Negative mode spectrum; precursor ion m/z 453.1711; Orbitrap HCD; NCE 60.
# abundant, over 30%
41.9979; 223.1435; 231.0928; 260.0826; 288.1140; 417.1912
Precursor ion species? [M+Cl]-
Formulas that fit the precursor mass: C21H27FN4O4 (+0.2 ppm), C15H33Cl2FN6O2 (-2.2 ppm), C20H31FO8 (+3.4 ppm), C14H32F2N6O2S2 (+5.0 ppm); 63 CHNOPSFCl formulas within 5 ppm
Molecular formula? C21H27FN4O4
Interpreted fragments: 41.9979 CNO-
Tentative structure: O=C(CN1CCC2(CC1)NC(=O)N(Cc1ccc(F)cc1)C2=O)NCC1CCCO1
